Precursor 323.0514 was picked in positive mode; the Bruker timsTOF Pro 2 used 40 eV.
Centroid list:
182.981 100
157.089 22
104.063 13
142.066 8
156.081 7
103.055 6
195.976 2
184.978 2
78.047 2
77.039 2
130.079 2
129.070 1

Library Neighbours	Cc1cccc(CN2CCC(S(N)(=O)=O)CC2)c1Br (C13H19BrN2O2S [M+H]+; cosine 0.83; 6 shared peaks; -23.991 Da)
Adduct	[M+H]+
Neutral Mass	322.0429
Formula	C13H15BrN4O
Smiles	CC(=O)NCc1cn(Cc2cccc(C)c2Br)nn1
